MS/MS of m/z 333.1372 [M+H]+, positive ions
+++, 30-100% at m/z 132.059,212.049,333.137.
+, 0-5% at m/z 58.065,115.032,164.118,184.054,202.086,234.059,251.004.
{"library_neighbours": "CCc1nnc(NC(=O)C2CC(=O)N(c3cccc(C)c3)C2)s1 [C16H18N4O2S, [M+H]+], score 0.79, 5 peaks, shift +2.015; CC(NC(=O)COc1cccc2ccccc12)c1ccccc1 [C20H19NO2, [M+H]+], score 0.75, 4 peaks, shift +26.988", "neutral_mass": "332.1307", "formula": "C16H20N4O2S", "smiles": "CC(C)=NNC1=NC(=O)C(CC(=O)Nc2cc(C)cc(C)c2)S1", "instrument": "Orbitrap ID-X", "collision_energy": "NCE 15%"}
